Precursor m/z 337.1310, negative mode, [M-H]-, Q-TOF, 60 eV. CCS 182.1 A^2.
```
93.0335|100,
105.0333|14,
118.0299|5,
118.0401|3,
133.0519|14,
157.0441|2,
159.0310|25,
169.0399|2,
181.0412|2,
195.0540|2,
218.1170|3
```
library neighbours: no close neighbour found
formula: C18H18N4O3
fragments: 159.0310 C7H3N4O-; 133.0519 C6H5N4-; 118.0299 C7H4NO-; 105.0333 C7H5O-; 93.0335 C6H5O-
rdbe: 12
smiles: O=C(Nc1ccc2nncn2c1)c1ccccc1OCC1CCCO1
